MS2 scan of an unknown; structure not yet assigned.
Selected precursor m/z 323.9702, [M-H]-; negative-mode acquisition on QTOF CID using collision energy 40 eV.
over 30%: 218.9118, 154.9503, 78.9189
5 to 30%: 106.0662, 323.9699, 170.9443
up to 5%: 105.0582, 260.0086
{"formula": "C13H12BrNO2S", "smiles": "c1cc(Br)ccc1S(=O)(=O)Nc1ccccc1C", "name": "4-bromo-N-(2-methylphenyl)benzene-1-sulfonamide"}
